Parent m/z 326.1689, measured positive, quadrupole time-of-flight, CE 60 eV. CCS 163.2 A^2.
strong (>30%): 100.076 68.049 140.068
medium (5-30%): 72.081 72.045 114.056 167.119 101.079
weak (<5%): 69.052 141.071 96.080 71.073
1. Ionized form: [M+H]+
2. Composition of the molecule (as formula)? C13H22F3N3O3
3. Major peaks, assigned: 140.068 C5H9F3N+, 100.076 C5H10NO+, 68.049 C4H6N+
4. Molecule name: (2S,5R)-5-[ethyl({2-[methyl(2,2,2-trifluoroethyl)amino]ethyl})carbamoyl]pyrrolidine-2-carboxylic acid
5. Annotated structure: CCN(CCN(C)CC(F)(F)F)C(=O)C1CCC(C(=O)O)N1
